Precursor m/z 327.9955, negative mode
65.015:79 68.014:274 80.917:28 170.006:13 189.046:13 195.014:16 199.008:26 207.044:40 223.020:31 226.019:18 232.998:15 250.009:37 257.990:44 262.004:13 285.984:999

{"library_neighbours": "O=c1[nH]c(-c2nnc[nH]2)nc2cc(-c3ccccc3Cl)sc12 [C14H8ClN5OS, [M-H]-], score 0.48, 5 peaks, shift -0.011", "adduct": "[M-H]-", "formula": "C15H8ClN3O2S", "smiles": "O=c1[nH]c(-c2ccon2)nc2cc(-c3ccccc3Cl)sc12", "instrument": "Bruker timsTOF Pro 2", "collision_energy": "60 eV", "ccs": "262.2"}
